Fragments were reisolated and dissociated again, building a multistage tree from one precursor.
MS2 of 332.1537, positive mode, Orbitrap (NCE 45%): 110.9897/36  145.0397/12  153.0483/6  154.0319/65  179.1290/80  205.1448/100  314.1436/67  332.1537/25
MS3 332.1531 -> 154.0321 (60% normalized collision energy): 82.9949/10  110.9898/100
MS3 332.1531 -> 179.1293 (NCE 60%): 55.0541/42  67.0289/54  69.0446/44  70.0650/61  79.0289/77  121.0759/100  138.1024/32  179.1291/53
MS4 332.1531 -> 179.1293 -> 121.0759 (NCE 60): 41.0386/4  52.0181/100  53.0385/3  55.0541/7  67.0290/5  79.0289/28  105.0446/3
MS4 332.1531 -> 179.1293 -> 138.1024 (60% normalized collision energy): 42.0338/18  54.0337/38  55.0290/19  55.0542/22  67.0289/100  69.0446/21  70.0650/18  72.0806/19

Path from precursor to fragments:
C16H22N5OS+ -(C9H14N4)-> C7H8NOS+
C16H22N5OS+ -(C7H7NOS)-> C9H15N4+ -(C2H6N2)-> C7H9N2+
C16H22N5OS+ -(C7H7NOS)-> C9H15N4+ -(C2H3N)-> C7H12N3+
- What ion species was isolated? [M+H]+
- State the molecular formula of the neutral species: C16H21N5OS
- SMILES: Cc1nc(NCCNC(=O)c2cccs2)cc(N2CCCC2)n1
